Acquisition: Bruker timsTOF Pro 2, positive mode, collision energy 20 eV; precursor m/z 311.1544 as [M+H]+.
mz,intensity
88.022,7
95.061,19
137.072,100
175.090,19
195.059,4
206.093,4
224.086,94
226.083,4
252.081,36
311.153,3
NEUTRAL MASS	310.1463
PRECURSOR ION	C14H23N4O2S+
FRAGMENTS	252.081 C11H14N3O2S+; 224.086 C10H14N3OS+; 175.090 C7H15N2OS+; 137.072 C7H9N2O+; 95.061 C5H7N2+
FORMULA	C14H22N4O2S
RDBE	6
GROUPS	amide, thioether, pyrazole
SMILES	CCN(C)C(=O)C1CSCN1C(=O)CCc1cnn(C)c1
